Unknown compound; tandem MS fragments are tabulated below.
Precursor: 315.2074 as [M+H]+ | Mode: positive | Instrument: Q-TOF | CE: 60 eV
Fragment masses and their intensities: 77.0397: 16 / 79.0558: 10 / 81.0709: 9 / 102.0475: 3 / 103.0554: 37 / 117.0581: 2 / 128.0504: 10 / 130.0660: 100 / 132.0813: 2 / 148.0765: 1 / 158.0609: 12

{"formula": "C19H26N2O2", "smiles": "CCOC1CC(N(C)C(=O)c2cccc3c2ccn3C)C1(C)C"}
